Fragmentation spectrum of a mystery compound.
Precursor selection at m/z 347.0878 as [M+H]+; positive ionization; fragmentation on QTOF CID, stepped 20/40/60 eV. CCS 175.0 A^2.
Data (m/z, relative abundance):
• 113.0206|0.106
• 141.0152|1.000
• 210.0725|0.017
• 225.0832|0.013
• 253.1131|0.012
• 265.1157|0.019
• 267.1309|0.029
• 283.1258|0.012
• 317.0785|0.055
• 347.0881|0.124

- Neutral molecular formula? C14H16F2N2O4S
- Candidate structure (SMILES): O=C(c1c(F)cccc1F)N1CCN(S(=O)(=O)C2COC2)CC1
- Identify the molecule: 1-(2,6-difluorobenzoyl)-4-(oxetane-3-sulfonyl)piperazine
